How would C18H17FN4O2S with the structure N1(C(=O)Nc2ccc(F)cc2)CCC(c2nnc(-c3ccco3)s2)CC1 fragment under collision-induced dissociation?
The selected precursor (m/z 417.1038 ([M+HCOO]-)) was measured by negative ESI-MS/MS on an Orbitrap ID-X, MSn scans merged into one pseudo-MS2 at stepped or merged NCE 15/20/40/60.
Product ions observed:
Low (below 5%) at m/z 124.9936 114.0379 57.9753 150.9964 79.0185 [C5H3O-].
Mid (5-30%) at m/z 136.0199 [C7H3FNO-] 126.0015 41.9982 [CNO-] 141.0123 44.9976 65.0030 [C4HO-] 116.0137 [C7H2NO-].
High (above 30% of base peak) at m/z 234.0696 [C11H12N3OS-] 371.0964 97.9827 110.0407 [C6H5FN-].
